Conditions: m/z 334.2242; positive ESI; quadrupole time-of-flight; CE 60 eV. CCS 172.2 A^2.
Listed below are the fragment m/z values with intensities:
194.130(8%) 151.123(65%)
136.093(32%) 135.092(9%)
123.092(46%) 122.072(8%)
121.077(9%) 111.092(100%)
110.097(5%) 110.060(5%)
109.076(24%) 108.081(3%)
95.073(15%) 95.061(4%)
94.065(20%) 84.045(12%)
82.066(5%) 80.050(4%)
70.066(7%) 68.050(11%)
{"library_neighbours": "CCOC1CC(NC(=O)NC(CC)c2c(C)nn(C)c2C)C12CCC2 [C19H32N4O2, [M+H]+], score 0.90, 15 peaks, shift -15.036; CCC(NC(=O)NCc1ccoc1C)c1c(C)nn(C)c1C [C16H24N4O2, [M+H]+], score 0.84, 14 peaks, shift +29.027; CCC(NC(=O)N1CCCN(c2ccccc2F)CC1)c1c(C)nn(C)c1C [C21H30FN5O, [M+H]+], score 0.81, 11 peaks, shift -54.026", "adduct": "[M+H]+", "formula": "C17H27N5O2", "fragments": "151.123 C9H15N2+, 123.092 C7H11N2+, 111.092 C6H11N2+", "groups": "urea, pyrazole", "smiles": "n1oc(C)c(CN(C)C(=O)NC(CC)c2c(C)nn(C)c2C)c1C", "name": "3-[(3,5-dimethyl-1,2-oxazol-4-yl)methyl]-3-methyl-1-[1-(1,3,5-trimethyl-1H-pyrazol-4-yl)propyl]urea"}
